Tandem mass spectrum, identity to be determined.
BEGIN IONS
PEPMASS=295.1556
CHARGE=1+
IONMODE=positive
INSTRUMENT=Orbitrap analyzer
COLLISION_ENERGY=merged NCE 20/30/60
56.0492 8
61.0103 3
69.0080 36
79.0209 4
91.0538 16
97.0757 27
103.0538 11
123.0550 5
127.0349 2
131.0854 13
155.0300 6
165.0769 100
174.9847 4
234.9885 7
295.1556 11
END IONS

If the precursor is [M+H]+, then M = 295.1556 - 1.0073 = 294.1483 Da.
Candidate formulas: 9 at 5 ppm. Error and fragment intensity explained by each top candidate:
C9H20ClFN8 -0.1 ppm, 61%
C17H18N4O +0.9 ppm, 89%
C17H26S2 +2.5 ppm, 59%
C14H19FN4O2 -3.0 ppm, 89%
Tie-break: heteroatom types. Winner C17H18N4O (+0.9 ppm, RDBE 11); runner-up C14H19FN4O2 needs more element kinds.
Observed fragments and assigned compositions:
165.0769 C7H9N4O+, loss of C10H10
131.0854 C10H11+, loss of C7H8N4O
123.0550 C6H7N2O+, loss of C11H12N2
103.0538 C8H7+, loss of C9H12N4O
97.0757 C5H9N2+, loss of C12H10N2O
91.0538 C7H7+, loss of C10H12N4O
69.0080 C2HN2O+, loss of C15H18N2
Fragment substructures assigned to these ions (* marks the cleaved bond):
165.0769 *c1noc(-c2c(C)cnn2C)n1
131.0854 *C1(c2ccccc2)CCC1
123.0550 *c1nc(C2(*)CCC2)no1
97.0757 *c1c(C)cnn1C
Identification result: 5-(1,4-dimethyl-1H-pyrazol-5-yl)-3-(1-phenylcyclobutyl)-1,2,4-oxadiazole (C17H18N4O) with SMILES n1cc(C)c(-c2nc(C3(c4ccccc4)CCC3)no2)n1C.
